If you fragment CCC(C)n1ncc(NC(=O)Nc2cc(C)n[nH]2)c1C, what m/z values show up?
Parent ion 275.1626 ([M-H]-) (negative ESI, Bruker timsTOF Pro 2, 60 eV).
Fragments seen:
95.050 62
96.057 999 C4H6N3-
122.036 658 C5H4N3O-
Ion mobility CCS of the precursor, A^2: 173.8
